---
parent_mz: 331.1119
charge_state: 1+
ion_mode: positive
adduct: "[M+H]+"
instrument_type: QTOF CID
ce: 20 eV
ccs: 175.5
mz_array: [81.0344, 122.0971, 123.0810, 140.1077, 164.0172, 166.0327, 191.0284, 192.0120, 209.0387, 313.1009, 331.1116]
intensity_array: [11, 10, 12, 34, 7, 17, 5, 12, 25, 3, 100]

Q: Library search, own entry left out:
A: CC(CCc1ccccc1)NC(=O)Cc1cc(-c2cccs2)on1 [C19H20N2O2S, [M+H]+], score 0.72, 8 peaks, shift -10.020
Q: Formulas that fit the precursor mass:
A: C14H19FN2O4S (-1.0 ppm), C14H25ClF2S2 (-2.4 ppm), C17H18N2O3S (+2.5 ppm), C16H20ClFO4 (+3.7 ppm), C20H14F4 (+4.4 ppm); 75 CHNOPSFCl formulas within 10 ppm
Q: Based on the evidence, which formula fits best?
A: C17H18N2O3S
Q: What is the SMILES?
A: c1ccc(CCC(C)NC(=O)Cc2coc(-c3cccs3)n2)o1
